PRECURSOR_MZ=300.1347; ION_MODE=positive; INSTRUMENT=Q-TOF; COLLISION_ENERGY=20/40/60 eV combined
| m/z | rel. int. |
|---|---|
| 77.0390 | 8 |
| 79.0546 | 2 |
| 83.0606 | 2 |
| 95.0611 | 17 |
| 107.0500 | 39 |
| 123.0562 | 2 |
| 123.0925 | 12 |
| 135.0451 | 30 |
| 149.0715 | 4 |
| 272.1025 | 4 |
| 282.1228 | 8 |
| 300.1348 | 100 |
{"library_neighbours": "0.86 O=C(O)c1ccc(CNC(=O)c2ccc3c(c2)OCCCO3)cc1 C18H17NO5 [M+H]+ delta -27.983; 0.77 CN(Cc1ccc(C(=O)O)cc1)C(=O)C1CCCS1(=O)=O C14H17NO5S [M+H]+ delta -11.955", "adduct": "[M+H]+", "formula": "C16H17N3O3", "fragments": "135.0451 C8H7O2+, 107.0500 C7H7O+, 95.0611 C5H7N2+", "smiles": "Cn1nc(C2CC2)cc1C(=O)NCc1ccc(C(=O)O)cc1"}
